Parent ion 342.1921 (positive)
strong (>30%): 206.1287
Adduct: [M+H]+
Candidate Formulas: C18H23N5O2 (-1.0 ppm), C10H25ClFN9O (-1.9 ppm), C11H28FN7S2 (+4.9 ppm); 16 CHNOPSFCl formulas within 5 ppm
Formula: C18H23N5O2
Fragments: 206.1287 C11H16N3O+
Smiles: Cn1cnc(N2CCC(COc3cc(C4CC4)ncn3)CC2)cc1=O
Instrument: Orbitrap ID-X
Collision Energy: NCE 15
